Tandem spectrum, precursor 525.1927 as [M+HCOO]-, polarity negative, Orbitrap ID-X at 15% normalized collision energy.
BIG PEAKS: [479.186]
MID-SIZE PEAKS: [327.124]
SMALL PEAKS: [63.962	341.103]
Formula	C24H28N6O3S
Neutral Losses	CH2O2 (formic acid from the adduct) to 479.186
Rdbe	14
Smiles	Cc1cc2cc(Oc3ccnc(Nc4cccc(CS(=O)(=O)NCCN(C)C)c4)n3)ccc2[nH]1
Name	Sulfatinib
